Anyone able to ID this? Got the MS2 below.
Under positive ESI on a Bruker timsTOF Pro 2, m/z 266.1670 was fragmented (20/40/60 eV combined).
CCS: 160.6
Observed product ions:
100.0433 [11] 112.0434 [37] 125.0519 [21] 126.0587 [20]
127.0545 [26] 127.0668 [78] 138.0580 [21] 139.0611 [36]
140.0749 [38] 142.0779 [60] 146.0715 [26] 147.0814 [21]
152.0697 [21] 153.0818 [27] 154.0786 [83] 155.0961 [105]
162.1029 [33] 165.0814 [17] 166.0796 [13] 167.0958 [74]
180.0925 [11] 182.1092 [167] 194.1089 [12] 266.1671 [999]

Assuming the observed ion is [M+H]+, M is 266.1670 - 1.0073 = 265.1597 Da.
10 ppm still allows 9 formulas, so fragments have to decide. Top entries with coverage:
C14H20FN3O +2.6 ppm, 73%
C12H25FNO2P -3.7 ppm, 46%
C17H19N3 +6.9 ppm, 45%
C7H17F2N9 +8.4 ppm, 72%
C9H23N5O2S +9.3 ppm, 71%
Tied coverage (C14H20FN3O / C7H17F2N9). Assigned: C14H20FN3O | +2.6 ppm | RDBE 6
Candidate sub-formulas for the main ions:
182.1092 C9H13FN3+, loss of C5H8O
162.1029 C9H12N3+, loss of C5H9FO
154.0786 C7H9FN3+, loss of C7H12O
142.0779 C6H9FN3+, loss of C8H12O
127.0668 C6H8FN2+, loss of C8H13NO
112.0434 C5H5FN2+, loss of C9H16NO
Explained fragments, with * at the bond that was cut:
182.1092 *N(c1ncnc(CC)c1F)C1CC1
162.1029 *c1c(CC)ncnc1N(*)C1CC1
154.0786 *CN(*)c1ncnc(CC)c1F
142.0779 *N(*)c1ncnc(CC)c1F
Final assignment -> N-cyclopropyl-6-ethyl-5-fluoro-N-[(oxolan-3-yl)methyl]pyrimidin-4-amine, C14H20FN3O, CCc1ncnc(N(CC2CCOC2)C2CC2)c1F
